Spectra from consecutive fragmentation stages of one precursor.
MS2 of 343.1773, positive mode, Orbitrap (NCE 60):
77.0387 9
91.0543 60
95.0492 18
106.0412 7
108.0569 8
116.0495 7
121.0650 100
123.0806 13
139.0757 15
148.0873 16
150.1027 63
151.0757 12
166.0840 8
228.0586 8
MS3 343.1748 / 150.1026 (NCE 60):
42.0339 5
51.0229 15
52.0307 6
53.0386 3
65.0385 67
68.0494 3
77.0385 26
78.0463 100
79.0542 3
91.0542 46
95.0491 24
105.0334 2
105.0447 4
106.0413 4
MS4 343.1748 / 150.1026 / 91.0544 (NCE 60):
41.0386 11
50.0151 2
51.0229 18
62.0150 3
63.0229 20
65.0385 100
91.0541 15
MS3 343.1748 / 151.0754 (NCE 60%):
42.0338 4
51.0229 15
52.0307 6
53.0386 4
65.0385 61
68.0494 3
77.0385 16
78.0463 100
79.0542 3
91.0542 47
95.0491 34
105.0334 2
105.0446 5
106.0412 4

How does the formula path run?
C18H23N4O3+, minus C10H11NO3 gives C8H12N3+, minus CH5N3 gives C7H7+
C18H23N4O3+, minus C9H12N4O gives C9H11O2+
Anyone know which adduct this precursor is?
[M+H]+
What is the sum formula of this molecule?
C18H22N4O3
Any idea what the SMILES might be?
COc1ccc(OC)c(CNC(=O)c2ccnc(N3CCCC3)n2)c1
